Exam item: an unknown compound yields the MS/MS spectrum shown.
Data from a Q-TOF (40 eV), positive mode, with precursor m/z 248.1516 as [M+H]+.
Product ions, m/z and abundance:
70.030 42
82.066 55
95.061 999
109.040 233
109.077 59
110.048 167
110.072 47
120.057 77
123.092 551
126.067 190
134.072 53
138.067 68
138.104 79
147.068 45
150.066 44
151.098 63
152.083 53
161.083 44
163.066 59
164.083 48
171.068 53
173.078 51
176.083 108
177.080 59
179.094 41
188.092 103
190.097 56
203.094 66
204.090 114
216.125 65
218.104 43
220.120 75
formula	C12H17N5O
groups	methoxy, aniline nitrogen, pyrazole, pyrimidine
smiles	c1cc(OC)nc(Nc2c(C)nn(CC)c2C)n1
name	N-(1-ethyl-3,5-dimethyl-1H-pyrazol-4-yl)-4-methoxypyrimidin-2-amine
